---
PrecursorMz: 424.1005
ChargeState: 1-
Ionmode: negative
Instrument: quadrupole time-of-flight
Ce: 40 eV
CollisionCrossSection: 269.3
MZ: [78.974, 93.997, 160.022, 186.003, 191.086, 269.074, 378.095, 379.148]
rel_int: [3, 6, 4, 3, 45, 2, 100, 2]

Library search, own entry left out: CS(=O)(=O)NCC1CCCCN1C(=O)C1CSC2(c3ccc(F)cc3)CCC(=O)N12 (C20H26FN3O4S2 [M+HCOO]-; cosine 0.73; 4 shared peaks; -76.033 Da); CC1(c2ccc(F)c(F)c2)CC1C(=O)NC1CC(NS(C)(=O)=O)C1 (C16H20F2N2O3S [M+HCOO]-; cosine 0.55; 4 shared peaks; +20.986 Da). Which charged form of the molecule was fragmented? [M+HCOO]-. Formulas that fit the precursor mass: C17H21N3O3S2 (-0.4 ppm), C10H24ClFN5O3PS (+3.4 ppm), C10H19F2N3O10 (-4.1 ppm), C15H12F3N7O2 (+4.9 ppm), C16H17F4NO5 (-5.2 ppm); 131 CHNOPSFCl formulas within 10 ppm. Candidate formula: C17H21N3O3S2. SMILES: s1cnc(C(=O)N2CCCC(CNS(C)(=O)=O)C2)c1-c1ccccc1. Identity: N-{[1-(5-phenyl-1,3-thiazole-4-carbonyl)piperidin-3-yl]methyl}methanesulfonamide.
